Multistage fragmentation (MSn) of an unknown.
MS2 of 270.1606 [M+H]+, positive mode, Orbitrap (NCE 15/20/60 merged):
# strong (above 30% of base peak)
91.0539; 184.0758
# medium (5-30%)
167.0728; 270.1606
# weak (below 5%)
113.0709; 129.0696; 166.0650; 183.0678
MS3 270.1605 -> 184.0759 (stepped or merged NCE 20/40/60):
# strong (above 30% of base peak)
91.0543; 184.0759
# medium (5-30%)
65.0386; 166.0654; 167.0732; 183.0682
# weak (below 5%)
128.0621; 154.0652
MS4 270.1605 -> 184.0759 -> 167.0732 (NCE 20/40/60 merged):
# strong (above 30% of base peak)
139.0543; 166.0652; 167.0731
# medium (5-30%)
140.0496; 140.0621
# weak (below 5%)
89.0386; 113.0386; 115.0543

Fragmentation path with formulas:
C16H20N3O+ -(C4H10N2)-> C12H10NO+ -(HO)-> C12H9N+
Formula	C16H19N3O
Smiles	O=C(c1cccn1Cc1ccccc1)N1CCNCC1
